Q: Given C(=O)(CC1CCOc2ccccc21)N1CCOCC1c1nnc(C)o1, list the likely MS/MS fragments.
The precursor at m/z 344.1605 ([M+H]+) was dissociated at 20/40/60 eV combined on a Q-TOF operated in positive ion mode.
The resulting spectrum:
- 30-100%: 86.060 [C4H8NO+]; 105.071 [C8H9+]; 133.065 [C9H9O+]; 170.093 [C7H12N3O2+]
- 5-30%: 85.040 [C3H5N2O+]; 131.050 [C9H7O+]; 344.161 [C18H22N3O4+]
- 0-5%: 77.039 [C6H5+]; 79.055 [C6H7+]; 103.055 [C8H7+]; 175.076 [C11H11O2+]; 260.128 [C15H18NO3+]
CCS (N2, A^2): 172.6
